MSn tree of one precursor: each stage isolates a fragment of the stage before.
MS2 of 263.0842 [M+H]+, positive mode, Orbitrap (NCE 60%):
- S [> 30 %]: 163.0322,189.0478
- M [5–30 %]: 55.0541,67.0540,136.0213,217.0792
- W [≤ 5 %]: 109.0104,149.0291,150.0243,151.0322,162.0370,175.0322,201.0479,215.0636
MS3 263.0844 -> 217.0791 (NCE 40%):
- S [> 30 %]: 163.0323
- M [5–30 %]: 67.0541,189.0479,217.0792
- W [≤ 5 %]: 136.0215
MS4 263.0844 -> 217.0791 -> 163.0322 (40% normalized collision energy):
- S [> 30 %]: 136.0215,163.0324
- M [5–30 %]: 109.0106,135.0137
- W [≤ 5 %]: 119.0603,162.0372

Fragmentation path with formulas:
C13H15N2O2S+ -(CH2O2)-> C12H13N2S+ -(C4H6)-> C8H7N2S+
1. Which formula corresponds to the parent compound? C13H14N2O2S
2. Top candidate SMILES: c1ccc2nc(N3CCC(C(=O)O)CC3)sc2c1
3. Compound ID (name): 1-(1,3-benzothiazol-2-yl)piperidine-4-carboxylic acid
